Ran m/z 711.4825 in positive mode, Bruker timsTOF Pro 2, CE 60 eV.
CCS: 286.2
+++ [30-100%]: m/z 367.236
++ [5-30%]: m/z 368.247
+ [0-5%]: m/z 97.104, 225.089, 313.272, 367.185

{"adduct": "[2M+Na]+", "neutral_mass": "344.2464", "formula": "C21H32N2O2", "fragments": "367.236 C21H32N2NaO2+", "smiles": "c1cc(C(=O)N(CCC(C)C)C2CC2)ccc1N1CCC(C(C)O)C1"}
